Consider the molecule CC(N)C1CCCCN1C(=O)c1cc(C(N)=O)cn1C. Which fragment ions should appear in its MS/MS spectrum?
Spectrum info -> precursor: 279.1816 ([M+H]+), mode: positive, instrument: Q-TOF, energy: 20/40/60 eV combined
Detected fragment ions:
67.054 5
78.034 4
80.049 6
82.065 4
84.081 7
95.013 3
95.061 3
95.086 17
105.045 4
106.029 7
108.045 8
110.097 3
112.112 39
120.008 3
123.055 7
133.040 9
151.051 100
155.118 17
262.156 65
279.182 81
CCS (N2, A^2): 173.0
